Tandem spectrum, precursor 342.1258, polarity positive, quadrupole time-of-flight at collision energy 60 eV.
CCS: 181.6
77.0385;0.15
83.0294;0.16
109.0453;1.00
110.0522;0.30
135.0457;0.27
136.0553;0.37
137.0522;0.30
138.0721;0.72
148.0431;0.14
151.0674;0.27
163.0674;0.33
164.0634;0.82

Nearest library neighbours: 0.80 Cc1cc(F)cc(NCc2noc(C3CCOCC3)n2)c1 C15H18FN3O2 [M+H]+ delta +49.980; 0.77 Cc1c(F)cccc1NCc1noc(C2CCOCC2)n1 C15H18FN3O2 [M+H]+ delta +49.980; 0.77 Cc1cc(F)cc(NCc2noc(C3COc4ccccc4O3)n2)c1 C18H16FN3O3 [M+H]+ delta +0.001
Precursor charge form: [M+H]+
Possible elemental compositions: C18H16FN3O3 (+2.8 ppm), C11H24N3O5PS (+3.2 ppm), C12H25Cl2N5S (-6.6 ppm); 65 CHNOPSFCl formulas within 10 ppm
Which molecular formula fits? C18H16FN3O3
Which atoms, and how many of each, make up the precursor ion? C18H17FN3O3+
Which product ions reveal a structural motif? 109.0453 = fluorobenzyl, 77.0385 = phenyl
Structure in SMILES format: Cc1cc(NCc2noc(C3COc4ccccc4O3)n2)ccc1F
